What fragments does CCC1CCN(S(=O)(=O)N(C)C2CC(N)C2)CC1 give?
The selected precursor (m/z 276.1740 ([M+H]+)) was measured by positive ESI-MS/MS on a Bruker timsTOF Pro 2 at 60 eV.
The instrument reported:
- S, >30%: 70.065
- M, 5-30%: 67.041, 68.050, 82.065, 112.113, 114.128
- W, <5%: 83.085, 91.057
